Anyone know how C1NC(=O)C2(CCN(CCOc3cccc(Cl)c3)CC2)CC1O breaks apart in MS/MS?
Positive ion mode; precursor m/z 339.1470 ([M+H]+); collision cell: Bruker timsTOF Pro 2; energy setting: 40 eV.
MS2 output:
> 80.050 13 = C5H6N+
> 81.070 9 = C6H9+
> 112.076 5 = C6H10NO+
> 124.113 86 = C8H14N+
> 128.071 100 = C6H10NO2+
> 141.079 7 = C7H11NO2+
> 142.086 13 = C7H12NO2+
> 155.026 6 = C8H8ClO+
> 156.090 14 = C7H12N2O2+
> 168.103 37 = C9H14NO2+
> 174.092 7 = C11H12NO+
> 184.121 19 = C9H16N2O2+
> 191.119 11 = C11H15N2O+
> 211.145 92 = C11H19N2O2+
> 274.100 16 = C16H17ClNO+
> 291.125 28 = C16H20ClN2O+
> 337.131 48
> 339.147 87 = C17H24ClN2O3+
CCS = 181.6
